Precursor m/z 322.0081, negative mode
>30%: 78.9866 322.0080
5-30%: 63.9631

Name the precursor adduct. [M-H]-. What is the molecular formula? C12H15Cl2NO3S. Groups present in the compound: amide, sulfone, benzene ring, aryl chloride. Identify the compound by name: N-[1-(2,3-dichlorophenyl)ethyl]-3-methanesulfonylpropanamide. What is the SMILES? CC(NC(=O)CCS(C)(=O)=O)c1cccc(Cl)c1Cl. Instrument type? Bruker timsTOF Pro 2. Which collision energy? 20 eV. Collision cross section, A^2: 171.1.
